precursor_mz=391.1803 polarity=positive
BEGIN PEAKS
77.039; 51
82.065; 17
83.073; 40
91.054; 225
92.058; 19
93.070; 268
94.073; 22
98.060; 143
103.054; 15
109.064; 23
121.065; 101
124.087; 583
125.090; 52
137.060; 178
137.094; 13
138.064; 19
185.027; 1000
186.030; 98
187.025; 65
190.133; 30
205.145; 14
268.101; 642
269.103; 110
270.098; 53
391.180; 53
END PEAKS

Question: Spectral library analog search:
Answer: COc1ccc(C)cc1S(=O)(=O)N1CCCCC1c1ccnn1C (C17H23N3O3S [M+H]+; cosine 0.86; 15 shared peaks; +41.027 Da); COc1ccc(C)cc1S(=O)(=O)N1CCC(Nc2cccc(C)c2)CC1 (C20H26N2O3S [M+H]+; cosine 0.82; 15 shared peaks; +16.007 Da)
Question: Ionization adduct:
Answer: [M+H]+
Question: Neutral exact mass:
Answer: 390.1726
Question: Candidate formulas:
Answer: C19H26N4O3S (+1.2 ppm), C14H30ClF2N4O2P (-8.4 ppm), C16H27ClF4N2O2 (+8.5 ppm); 105 CHNOPSFCl formulas within 10 ppm
Question: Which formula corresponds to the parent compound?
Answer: C19H26N4O3S
Question: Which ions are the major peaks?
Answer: 268.101 C13H18NO3S+, 185.027 C8H9O3S+, 124.087 C6H10N3+
Question: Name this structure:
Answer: 1-(2-methoxy-5-methylbenzenesulfonyl)-2-{5H,6H,7H,8H-[1,2,4]triazolo[4,3-a]pyridin-3-yl}piperidine
Question: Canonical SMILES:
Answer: COc1ccc(C)cc1S(=O)(=O)N1CCCCC1c1nnc2n1CCCC2
Question: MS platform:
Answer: Bruker timsTOF Pro 2
Question: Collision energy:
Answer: 40 eV
Question: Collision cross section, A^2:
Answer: 188.2
